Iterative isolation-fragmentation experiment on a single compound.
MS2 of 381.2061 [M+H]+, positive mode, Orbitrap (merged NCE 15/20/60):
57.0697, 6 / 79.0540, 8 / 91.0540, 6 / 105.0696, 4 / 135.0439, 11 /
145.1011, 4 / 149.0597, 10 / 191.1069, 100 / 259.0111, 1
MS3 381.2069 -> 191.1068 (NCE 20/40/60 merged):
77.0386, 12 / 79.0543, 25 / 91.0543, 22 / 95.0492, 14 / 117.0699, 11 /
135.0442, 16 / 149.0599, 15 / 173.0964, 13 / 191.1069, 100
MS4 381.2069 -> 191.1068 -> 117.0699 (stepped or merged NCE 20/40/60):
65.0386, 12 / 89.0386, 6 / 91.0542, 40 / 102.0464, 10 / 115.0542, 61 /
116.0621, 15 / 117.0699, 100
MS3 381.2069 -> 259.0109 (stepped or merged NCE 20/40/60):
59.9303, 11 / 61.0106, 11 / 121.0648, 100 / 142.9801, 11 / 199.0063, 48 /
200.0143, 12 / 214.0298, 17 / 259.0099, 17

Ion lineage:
C24H29O4+ -(C12H14O2)-> C12H15O2+ -(C3H6O2)-> C9H9+
1. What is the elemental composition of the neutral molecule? C24H28O4
2. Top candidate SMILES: CCCC=C1OC(=O)C2=C1CCC1C3C=C4C(=O)OC(=CCCC)C4(CC3)C21
3. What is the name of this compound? Levistilide A
4. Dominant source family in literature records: Apiaceae
